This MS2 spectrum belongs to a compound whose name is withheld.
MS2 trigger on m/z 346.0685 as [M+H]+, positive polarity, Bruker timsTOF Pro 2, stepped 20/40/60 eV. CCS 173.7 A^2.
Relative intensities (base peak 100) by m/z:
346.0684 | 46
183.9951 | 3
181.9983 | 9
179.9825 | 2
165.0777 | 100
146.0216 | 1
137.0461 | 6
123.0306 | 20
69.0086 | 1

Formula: C13H11ClF3N5O
Smiles: O=C(Nc1nnc2n1CCCC2)c1ncc(C(F)(F)F)cc1Cl
Name: 3-chloro-N-{5H,6H,7H,8H-[1,2,4]triazolo[4,3-a]pyridin-3-yl}-5-(trifluoromethyl)pyridine-2-carboxamide
